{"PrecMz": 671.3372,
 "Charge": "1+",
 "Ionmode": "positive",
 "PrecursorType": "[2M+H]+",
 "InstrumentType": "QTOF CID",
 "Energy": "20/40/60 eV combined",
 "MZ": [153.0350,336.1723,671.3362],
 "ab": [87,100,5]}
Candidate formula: C17H22FN3O3. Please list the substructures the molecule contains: amide; methoxy; urea; benzene ring; piperidine; aryl fluoride. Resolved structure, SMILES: COc1ccc(C(=O)N2CCC3C(C2)NC(=O)N3C(C)C)c(F)c1.
